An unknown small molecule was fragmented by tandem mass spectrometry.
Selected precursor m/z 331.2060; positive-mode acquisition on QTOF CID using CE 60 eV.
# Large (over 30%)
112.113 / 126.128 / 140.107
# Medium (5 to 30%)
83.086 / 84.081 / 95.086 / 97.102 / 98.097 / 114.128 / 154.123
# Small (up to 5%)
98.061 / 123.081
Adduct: [M+H]+
Formula: C16H30N2O3S
Smiles: CC1CCC(NS(=O)(=O)CC(=O)N2CCCC(C)CC2)CC1
